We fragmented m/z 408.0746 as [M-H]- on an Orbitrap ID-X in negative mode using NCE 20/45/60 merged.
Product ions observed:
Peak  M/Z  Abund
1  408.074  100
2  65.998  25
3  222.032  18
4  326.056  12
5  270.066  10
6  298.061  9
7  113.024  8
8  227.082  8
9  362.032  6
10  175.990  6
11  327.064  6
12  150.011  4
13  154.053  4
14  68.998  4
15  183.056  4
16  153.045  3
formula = C21H16ClN3O4
smiles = CCOC(=O)c1c(Nc2ccccc2Cl)oc(C=C2C=Nc3ncccc32)c1O
name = Cdc7-IN-1
